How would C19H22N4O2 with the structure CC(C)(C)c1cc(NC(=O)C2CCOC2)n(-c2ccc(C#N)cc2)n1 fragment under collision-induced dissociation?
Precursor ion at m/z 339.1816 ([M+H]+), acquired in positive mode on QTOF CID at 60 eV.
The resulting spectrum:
picco 251.0940: 25 "C14H11N4O+"
picco 241.1454: 24 "C14H17N4+"
picco 237.1143: 18 "C14H13N4+"
picco 225.1144: 100 "C13H13N4+"
picco 211.0985: 40 "C12H11N4+"
picco 197.0828: 18 "C11H9N4+"
picco 185.0834: 81 "C10H9N4+"
picco 168.0574: 20 "C10H6N3+"
picco 158.0720: 38 "C9H8N3+"
picco 144.0563: 24 "C8H6N3+"
picco 131.0610: 54
CCS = 189.4
